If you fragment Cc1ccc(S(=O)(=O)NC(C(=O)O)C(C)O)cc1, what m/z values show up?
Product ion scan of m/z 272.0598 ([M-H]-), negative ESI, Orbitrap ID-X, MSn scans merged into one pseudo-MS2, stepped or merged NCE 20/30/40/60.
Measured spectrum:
SMALL (<5%): m/z 107.0502
MEDIUM (5-30%): m/z 72.0085; 272.0590
LARGE (>30%): m/z 63.9622; 91.0552; 155.0167
